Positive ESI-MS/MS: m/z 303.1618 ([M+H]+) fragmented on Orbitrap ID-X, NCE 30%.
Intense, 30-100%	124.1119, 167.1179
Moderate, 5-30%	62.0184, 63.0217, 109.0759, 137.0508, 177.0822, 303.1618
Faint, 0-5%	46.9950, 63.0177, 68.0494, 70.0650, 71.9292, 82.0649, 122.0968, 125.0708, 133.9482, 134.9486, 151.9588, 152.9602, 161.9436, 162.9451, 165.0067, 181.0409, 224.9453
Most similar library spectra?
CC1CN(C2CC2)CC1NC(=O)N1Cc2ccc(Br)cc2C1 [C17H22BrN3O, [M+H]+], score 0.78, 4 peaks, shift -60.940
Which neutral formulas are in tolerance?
C16H19FN4O (+0.8 ppm), C12H24F2O6 (+1.4 ppm), C16H27FS2 (+2.3 ppm), C13H20F2N4O2 (-3.0 ppm); 10 CHNOPSFCl formulas within 5 ppm
Neutral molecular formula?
C16H19FN4O
Assign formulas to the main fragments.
167.1179 C9H15N2O+; 124.1119 C8H14N+; 109.0759 C6H9N2+
The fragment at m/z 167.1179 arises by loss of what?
C7H5FN2
Anyone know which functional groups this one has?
amide, tertiary amine, pyridine, pyrrolidine, imidazole, aryl fluoride
Structure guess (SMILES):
CC1CN(C2CC2)CC1NC(=O)c1ncc2c(F)cccn12
